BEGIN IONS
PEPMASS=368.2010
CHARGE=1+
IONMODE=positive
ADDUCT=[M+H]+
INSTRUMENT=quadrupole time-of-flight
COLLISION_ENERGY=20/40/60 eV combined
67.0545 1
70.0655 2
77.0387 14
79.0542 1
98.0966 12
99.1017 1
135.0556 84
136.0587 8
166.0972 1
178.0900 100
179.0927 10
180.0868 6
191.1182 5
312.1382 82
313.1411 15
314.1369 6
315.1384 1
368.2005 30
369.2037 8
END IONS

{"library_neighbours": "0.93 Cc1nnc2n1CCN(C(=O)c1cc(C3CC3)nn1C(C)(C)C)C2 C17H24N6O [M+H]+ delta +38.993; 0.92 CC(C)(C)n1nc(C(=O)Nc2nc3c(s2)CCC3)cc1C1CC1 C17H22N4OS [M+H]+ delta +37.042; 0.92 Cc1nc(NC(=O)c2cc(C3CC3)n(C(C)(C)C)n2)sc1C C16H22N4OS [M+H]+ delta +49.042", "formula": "C18H29N3O3S", "fragments": "312.1382 C14H22N3O3S+, 178.0900 C7H16NO2S+, 135.0556 C7H7N2O+, 98.0966 C6H12N+, 77.0387 C6H5+", "smiles": "O=S(C)(=O)C1CCCC1N(C)C(=O)c1cc(C2CC2)n(C(C)(C)C)n1", "name": "1-tert-butyl-5-cyclopropyl-N-(2-methanesulfonylcyclopentyl)-N-methyl-1H-pyrazole-3-carboxamide"}
